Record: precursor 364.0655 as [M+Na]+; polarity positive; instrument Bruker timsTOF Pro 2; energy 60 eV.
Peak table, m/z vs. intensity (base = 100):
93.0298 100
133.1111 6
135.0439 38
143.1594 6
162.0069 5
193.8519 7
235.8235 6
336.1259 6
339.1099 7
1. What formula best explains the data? C15H19NO4S2
2. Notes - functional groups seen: carboxylic acid, amide, thioether, thiophene
3. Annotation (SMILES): O=C(O)c1ccc(C(=O)N(CC2CCCO2)C2CCSC2)s1
